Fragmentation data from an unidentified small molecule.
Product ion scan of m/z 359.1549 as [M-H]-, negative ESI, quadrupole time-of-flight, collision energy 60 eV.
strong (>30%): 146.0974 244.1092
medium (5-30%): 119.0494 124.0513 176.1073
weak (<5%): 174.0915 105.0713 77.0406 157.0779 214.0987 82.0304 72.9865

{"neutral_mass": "360.1620", "fragments": "176.1073 C11H14NO-; 146.0974 C10H12N-; 119.0494 C8H7O-", "formula": "C18H24N4O2S", "smiles": "O1CCN(C(=O)Nc2nnc(CCCC)s2)CC1(C)c1ccccc1", "name": "N-(5-butyl-1,3,4-thiadiazol-2-yl)-2-methyl-2-phenylmorpholine-4-carboxamide"}
